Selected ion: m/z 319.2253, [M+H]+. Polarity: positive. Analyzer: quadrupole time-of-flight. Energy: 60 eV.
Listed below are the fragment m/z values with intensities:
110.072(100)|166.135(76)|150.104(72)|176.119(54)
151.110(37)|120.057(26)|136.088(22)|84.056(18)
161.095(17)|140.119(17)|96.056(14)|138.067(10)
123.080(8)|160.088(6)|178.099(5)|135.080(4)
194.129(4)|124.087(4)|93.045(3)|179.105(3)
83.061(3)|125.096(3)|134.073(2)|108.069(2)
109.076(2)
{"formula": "C16H26N6O", "smiles": "CC(C(=O)Nc1cc(C(C)(C)C)nn1C(C)(C)C)n1cncn1"}
